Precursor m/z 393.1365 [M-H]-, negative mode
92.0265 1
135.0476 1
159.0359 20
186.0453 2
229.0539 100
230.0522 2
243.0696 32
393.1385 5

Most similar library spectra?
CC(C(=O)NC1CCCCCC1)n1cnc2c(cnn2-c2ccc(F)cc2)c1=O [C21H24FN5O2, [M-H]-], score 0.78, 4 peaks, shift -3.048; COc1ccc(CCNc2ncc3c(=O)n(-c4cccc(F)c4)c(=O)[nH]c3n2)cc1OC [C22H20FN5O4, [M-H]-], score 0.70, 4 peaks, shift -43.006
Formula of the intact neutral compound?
C21H19FN4O3
Precursor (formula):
C21H18FN4O3-
Annotate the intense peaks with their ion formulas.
243.0696 C12H8FN4O-; 229.0539 C11H6FN4O-
Total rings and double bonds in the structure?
14
What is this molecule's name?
5-[3-(benzyloxy)-2-hydroxypropyl]-1-(4-fluorophenyl)-1H,4H,5H-pyrazolo[3,4-d]pyrimidin-4-one
Putative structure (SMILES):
O=c1c2cnn(-c3ccc(F)cc3)c2ncn1CC(O)COCc1ccccc1
Which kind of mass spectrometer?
Bruker timsTOF Pro 2
Energy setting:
stepped 20/40/60 eV
CCS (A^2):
190.0
